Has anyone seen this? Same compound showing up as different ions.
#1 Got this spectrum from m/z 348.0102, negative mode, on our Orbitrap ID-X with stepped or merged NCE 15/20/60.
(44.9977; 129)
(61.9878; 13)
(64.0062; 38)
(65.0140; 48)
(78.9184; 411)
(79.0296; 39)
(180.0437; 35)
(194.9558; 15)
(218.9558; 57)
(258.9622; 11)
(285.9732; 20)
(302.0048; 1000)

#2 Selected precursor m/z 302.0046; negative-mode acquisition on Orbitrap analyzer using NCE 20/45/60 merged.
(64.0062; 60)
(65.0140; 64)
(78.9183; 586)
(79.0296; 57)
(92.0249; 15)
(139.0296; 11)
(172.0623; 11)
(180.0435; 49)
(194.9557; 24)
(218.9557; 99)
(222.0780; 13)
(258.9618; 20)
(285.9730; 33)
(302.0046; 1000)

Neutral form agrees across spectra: 303.0120 from 348.0102 as [M+HCOO]-; 303.0119 from 302.0046 as [M-H]-.
Question: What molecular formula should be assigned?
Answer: C12H10BrN5
Question: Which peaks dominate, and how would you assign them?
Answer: from the [M+HCOO]- precursor, 302.0048 C12H9BrN5-; 78.9184 Br-
Question: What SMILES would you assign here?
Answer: CNc1ncnc2c1cnn2-c1cccc(Br)c1
